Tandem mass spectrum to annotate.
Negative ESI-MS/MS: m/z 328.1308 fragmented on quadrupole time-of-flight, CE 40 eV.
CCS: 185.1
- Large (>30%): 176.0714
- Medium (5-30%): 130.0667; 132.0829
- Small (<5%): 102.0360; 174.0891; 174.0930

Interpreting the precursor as [M-H]- gives M = 328.1308 + 1.0073, i.e. 329.1381 Da.
formula_candidates=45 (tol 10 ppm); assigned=C17H19N3O4; error=+1.6 ppm; rdbe=10
So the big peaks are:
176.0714 C10H10NO2-, loss of C7H8N2O2
174.0930 C11H12NO-, loss of C6H6N2O3
132.0829 C9H10N-, loss of C8H8N2O4
130.0667 C9H8N-, loss of C8H10N2O4
Possible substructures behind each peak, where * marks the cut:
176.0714 *N1Cc2ccccc2CC1C(=O)O
174.0930 *CC(=O)N1Cc2ccccc2CC1*
132.0829 *C1Cc2ccccc2CN1*
130.0667 *C1Cc2ccccc2CN1*
All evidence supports C17H19N3O4 with the connectivity Cc1noc(CCCC(=O)N2Cc3ccccc3CC2C(=O)O)n1.
